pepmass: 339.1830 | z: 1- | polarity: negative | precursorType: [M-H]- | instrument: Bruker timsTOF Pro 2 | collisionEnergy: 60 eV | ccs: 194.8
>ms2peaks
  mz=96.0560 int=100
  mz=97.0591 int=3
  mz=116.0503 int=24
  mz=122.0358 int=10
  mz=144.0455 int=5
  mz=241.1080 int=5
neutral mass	340.1899
precursor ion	C19H23N4O2-
fragments	241.1080 C13H13N4O-; 144.0455 C9H6NO-; 122.0358 C5H4N3O-; 116.0503 C8H6N-; 96.0560 C4H6N3-
formula	C19H24N4O2
rdbe	10
groups	amide, benzene ring, pyrazole
smiles	CC(=O)N1c2ccccc2CC1C(=O)Nc1cc(C)nn1C(C)(C)C
name	(2S)-1-acetyl-N-(1-tert-butyl-3-methyl-1H-pyrazol-5-yl)-2,3-dihydro-1H-indole-2-carboxamide
